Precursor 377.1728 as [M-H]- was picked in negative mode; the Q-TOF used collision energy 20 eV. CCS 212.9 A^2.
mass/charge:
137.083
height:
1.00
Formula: C20H22N6O2
Fragments: 137.083 C6H9N4-
Rdbe: 13
Smiles: Cc1cccc(Oc2ccc(NC(=O)N3CCC(c4nnc[nH]4)C3)cn2)c1C
